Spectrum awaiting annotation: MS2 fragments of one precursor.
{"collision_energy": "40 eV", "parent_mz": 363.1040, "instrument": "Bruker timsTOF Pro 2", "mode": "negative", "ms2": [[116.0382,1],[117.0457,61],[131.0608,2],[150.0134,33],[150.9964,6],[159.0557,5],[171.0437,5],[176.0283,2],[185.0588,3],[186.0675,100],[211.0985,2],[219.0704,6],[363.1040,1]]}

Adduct [M-H]- -> M = 363.1040 + 1.0073 = 364.1113 Da
At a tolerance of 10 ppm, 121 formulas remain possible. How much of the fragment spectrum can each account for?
C15H17FN6O2S -1.4 ppm, 100%
C18H22ClN2O2P +1.5 ppm, 100%
C18H16N6OS +1.8 ppm, 100%
C14H21FN2O6S +2.3 ppm, 100%
C16H21N4O2PS -2.8 ppm, 100%
Tie-break: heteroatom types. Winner C18H16N6OS (+1.8 ppm, RDBE 14); runner-up C15H17FN6O2S needs more element kinds.
Major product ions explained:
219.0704 C10H11N4S-, loss of C8H4N2O
186.0675 C10H8N3O-, loss of C8H7N3S
159.0557 C9H7N2O-, loss of C9H8N4S
150.0134 C6H4N3S-, loss of C12H11N3O
117.0457 C7H5N2-, loss of C11H10N4OS
With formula C18H16N6OS, the structure that explains the spectrum is O=C(c1ccc2cc[nH]c2n1)N1CCN(c2ncnc3ccsc23)CC1.
